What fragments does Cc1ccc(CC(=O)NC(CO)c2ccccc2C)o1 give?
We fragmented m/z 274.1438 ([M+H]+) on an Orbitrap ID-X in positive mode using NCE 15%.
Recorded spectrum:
- MAJOR: 135.0801 [C9H11O+]; 140.0703 [C7H10NO2+]
- MODERATE: 95.0488 [C6H7O+]; 123.0437 [C7H7O2+]; 134.0961 [C9H12N+]
- MINOR: 93.0696 [C7H9+]; 117.0696 [C9H9+]; 137.0594 [C8H9O2+]; 256.1333 [C16H18NO2+]
